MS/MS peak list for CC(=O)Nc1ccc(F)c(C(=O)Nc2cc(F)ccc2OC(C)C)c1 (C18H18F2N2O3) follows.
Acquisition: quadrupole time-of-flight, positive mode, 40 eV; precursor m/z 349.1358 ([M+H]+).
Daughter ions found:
{"MZ": [83.0295, 110.0404, 111.0243, 138.0354, 139.0194, 152.0510, 180.0460],
 "RelativeIntensity": [4, 8, 7, 5, 3, 9, 100],
 "annotation": ["C5H4F+", "C6H5FN+", "C6H4FO+", "C7H5FNO+", "C7H4FO2+", "C8H7FNO+", "C9H7FNO2+"]}
Ion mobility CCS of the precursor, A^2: 179.2
